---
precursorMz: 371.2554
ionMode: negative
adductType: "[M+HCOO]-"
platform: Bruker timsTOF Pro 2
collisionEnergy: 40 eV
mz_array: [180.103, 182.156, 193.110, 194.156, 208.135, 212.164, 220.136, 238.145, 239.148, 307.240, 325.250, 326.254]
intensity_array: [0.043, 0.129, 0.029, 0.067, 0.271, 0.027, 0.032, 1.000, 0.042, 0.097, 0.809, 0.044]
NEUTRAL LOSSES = CH2O2 (formic acid from the adduct) to 325.250
FORMULA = C18H34N2O3
RDBE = 3
SMILES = CC(C)(C)CNC(=O)CC1(C(=O)NCC(C)(C)C)CCOCC1
